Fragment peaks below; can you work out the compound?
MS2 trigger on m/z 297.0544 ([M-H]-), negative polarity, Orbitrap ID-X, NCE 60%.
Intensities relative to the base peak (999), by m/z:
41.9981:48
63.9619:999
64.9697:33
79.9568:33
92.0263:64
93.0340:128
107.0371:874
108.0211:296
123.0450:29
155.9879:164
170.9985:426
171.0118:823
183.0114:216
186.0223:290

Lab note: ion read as [M-H]-, so M = 297.0544 + 1.0073 = 298.0617 Da.
Candidates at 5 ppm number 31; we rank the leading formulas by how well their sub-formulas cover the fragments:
C7H15ClN6O3S +0.6 ppm, 100%
C12H14N2O5S -2.2 ppm, 100%
C10H16F2N2O2S2 -1.5 ppm, 81%
C11H12FN4O3P -4.8 ppm, 76%
C10H8F2N6O3 -3.1 ppm, 63%
Rather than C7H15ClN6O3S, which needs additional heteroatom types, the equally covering C12H14N2O5S is selected (-2.2 ppm, RDBE 7).
Annotated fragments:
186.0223 C7H8NO3S-, loss of C5H5NO2
183.0114 C8H7O3S-, loss of C4H6N2O2
171.0118 C7H7O3S-, loss of C5H6N2O2
170.9985 C6H5NO3S-, loss of C6H8NO2
63.9619 O2S-, loss of C12H13N2O3
Pieces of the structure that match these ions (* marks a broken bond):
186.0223 *NS(=O)(=O)c1ccc(OC)cc1
171.0118 *S(=O)(=O)c1ccc(OC)cc1
170.9985 *NS(=O)(=O)c1ccc(O*)cc1
Structure: COc1ccc(S(=O)(=O)NC2CCC(=O)NC2=O)cc1 (C12H14N2O5S).
